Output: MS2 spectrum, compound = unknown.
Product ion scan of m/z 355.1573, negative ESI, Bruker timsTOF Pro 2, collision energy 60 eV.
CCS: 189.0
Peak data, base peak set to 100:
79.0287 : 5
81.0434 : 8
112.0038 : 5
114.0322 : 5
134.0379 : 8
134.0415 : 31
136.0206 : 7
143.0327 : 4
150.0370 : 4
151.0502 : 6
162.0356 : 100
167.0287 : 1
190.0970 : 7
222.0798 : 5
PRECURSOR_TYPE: [M-H]-
If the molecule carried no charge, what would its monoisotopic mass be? 356.1649
Which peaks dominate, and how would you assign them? 143.0327 C10H4F-, 136.0206 C7H3FNO-, 134.0415 C8H5FN-
Which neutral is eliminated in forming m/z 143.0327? C9H16N4O2
What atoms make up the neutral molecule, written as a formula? C19H21FN4O2
Functional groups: amide; lactam; benzene ring; pyrrolidine; pyrazole; aryl fluoride
2D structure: Cn1cc(CC2CCN(C(=O)C3CC(=O)Nc4cc(F)ccc43)C2)cn1
